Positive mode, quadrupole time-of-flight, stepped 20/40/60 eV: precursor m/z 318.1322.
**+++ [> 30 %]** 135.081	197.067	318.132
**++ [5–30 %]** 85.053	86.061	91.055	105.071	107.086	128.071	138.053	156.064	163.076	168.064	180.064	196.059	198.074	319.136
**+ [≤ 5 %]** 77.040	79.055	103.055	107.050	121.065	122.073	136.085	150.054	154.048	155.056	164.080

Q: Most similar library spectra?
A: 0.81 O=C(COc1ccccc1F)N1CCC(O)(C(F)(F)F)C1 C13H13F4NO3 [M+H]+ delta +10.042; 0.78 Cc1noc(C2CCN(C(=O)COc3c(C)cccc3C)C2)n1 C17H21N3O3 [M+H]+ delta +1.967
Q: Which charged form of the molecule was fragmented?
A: [M+H]+
Q: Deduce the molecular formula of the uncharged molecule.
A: C15H18F3NO3
Q: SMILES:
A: C(Oc1c(C)cccc1C)C(=O)N1CCC(O)(C(F)(F)F)C1
